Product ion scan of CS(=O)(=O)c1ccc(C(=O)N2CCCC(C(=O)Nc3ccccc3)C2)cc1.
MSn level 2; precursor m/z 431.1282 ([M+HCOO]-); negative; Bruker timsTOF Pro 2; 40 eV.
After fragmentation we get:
mz,intensity,formula
386.130,17,C20H22N2O4S-
385.122,33,C20H21N2O4S-
292.065,48,C14H14NO4S-
198.023,100,C8H8NO3S-
186.093,38,C12H12NO-
155.018,33,C7H7O2S-
110.060,15,C6H8NO-
92.050,38,C6H6N-
